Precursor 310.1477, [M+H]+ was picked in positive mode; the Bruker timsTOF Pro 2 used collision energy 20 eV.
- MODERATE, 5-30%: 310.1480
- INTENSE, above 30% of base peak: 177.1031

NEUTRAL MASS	309.1401
FORMULA	C14H17F2N5O
FRAGMENTS	177.1031 C10H13N2O+
NAME	3-cyclohexyl-N-[1-(difluoromethyl)-1H-pyrazol-4-yl]-1H-pyrazole-5-carboxamide
SMILES	O=C(Nc1cnn(C(F)F)c1)c1cc(C2CCCCC2)n[nH]1
